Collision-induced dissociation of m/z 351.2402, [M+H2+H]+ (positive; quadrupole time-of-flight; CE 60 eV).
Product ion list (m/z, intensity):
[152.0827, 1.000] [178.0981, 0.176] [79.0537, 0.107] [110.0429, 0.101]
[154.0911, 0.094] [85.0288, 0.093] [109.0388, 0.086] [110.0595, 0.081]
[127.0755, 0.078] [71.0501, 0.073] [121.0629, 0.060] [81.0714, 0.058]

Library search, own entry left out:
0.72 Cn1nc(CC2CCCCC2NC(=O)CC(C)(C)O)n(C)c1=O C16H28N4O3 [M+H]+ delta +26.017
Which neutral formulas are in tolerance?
C18H28N4O3 (+3.3 ppm), C17H32O7 (+7.1 ppm), C11H25FN10O2 (+7.7 ppm); 20 CHNOPSFCl formulas within 10 ppm
Chemical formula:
C18H28N4O3
Q: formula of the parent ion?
C18H31N4O3+
Annotated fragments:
178.0981 C9H12N3O+, 152.0827 C7H10N3O+, 109.0388 C5H5N2O+, 85.0288 C4H5O2+, 79.0537 C6H7+
Please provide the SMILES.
CCOc1cc(C)nc(N2CCN(C(=O)CCC3CCCO3)CC2)n1
